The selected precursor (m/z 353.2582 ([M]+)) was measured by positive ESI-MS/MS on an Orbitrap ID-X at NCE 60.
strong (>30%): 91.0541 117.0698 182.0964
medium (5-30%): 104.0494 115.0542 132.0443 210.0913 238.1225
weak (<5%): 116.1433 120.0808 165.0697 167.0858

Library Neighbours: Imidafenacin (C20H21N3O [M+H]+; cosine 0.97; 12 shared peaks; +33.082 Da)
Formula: C23H33N2O+
Fragments: 210.0913 C14H12NO+, 182.0964 C13H12N+, 132.0443 C8H6NO+
Class: Benzenoids > Benzene and substituted derivatives > Diphenylmethanes
Smiles: CC(C)[N+](C)(CCC(C(N)=O)(c1ccccc1)c1ccccc1)C(C)C
Name: isopropamide
